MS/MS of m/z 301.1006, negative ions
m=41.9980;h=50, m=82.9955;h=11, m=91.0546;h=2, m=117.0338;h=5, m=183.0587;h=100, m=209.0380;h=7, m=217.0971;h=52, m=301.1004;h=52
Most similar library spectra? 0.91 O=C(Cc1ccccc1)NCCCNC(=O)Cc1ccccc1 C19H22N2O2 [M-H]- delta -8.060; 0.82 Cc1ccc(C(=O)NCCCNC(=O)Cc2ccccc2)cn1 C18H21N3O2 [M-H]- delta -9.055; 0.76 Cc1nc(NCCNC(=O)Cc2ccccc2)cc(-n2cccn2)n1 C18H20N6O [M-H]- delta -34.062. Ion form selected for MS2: [M-H]-. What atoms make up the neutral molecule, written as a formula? C16H18N2O2S. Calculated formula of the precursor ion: C16H17N2O2S-. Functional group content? amide, benzene ring, thiophene. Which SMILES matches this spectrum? O=C(Cc1ccccc1)NCCCNC(=O)c1cccs1. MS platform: Orbitrap ID-X. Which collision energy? NCE 20.
